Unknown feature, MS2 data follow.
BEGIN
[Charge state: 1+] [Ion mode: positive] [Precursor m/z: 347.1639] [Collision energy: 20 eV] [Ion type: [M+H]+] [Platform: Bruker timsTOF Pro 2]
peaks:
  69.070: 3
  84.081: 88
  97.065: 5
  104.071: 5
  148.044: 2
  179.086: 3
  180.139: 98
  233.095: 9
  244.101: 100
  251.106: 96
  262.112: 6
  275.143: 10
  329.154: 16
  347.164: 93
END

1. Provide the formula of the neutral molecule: C15H26N2O5S
2. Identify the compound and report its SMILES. CN(CCC(=O)O)S(=O)(=O)C1CCCN(C(=O)C2CCCC2)C1
